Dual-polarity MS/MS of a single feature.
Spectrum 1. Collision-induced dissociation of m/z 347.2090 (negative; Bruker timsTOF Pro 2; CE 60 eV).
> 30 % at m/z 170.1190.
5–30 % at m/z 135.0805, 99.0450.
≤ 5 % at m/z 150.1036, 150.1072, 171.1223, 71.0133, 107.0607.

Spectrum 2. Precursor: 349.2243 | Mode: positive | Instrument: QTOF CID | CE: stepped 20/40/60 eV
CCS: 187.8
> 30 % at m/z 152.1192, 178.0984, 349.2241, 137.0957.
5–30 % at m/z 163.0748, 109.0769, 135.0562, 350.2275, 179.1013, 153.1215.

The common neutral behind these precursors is 348.2163 from 347.2090 as [M-H]-; 348.2170 from 349.2243 as [M+H]+.
Give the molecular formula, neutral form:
C18H28N4O3
Which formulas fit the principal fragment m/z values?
from the [M-H]- precursor, 170.1190 C9H16NO2-; 150.1036 C8H12N3-; 135.0805 C9H11O-; 99.0450 C5H7O2-
Assigned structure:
Cc1ccc(NC(=O)NC(C)C2CC(C(=O)O)C2(C)C)c(N(C)C)n1
